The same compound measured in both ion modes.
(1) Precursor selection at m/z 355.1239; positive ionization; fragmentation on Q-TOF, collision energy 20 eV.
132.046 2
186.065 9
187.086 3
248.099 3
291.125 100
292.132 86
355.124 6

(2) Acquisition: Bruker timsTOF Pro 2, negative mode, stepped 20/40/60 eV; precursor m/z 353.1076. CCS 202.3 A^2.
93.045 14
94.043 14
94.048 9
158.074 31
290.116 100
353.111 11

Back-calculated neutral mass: 354.1166 from 355.1239 as [M+H]+, 354.1149 from 353.1076 as [M-H]-.
Question: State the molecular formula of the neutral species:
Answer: C18H18N4O2S
Question: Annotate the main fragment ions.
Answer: from the [M-H]- precursor, 290.116 C17H14N4O-; 158.074 C9H8N3-; 93.045 C5H5N2-
Question: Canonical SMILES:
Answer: Cc1c(C(=O)Nc2cccc(CS(C)=O)c2)cnn1-c1ccccn1
